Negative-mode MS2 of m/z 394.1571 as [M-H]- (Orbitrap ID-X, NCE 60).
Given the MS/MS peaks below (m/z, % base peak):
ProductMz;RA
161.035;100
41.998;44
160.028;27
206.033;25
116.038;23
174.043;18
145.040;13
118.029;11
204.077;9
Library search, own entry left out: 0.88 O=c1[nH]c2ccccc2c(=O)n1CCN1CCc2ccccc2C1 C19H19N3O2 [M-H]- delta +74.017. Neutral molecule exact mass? 395.1645. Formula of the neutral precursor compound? C22H22FN3O3. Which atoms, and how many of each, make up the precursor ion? C22H21FN3O3-. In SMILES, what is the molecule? O=C(c1ccc(F)cc1)C1CCN(CCn2c(=O)[nH]c3ccccc3c2=O)CC1. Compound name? Ketanserin.
